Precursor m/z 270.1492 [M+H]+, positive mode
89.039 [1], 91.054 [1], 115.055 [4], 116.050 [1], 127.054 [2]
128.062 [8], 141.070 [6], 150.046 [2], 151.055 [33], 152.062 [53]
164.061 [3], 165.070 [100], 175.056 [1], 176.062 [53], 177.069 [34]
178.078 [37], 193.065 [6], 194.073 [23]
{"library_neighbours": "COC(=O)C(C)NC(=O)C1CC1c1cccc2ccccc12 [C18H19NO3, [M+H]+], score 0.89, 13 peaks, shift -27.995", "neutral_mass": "269.1416", "candidate_formulas": "C17H19NO2 (+1.3 ppm), C12H22F3NS (-2.2 ppm), C12H20ClN5 (+4.5 ppm), C10H16FN7O (+7.0 ppm); 17 CHNOPSFCl formulas within 10 ppm", "formula": "C17H19NO2", "rdbe": "9", "smiles": "CC(O)CNC(=O)c1ccccc1Cc1ccccc1", "instrument": "Bruker timsTOF Pro 2", "collision_energy": "60 eV", "ccs": "159.2"}
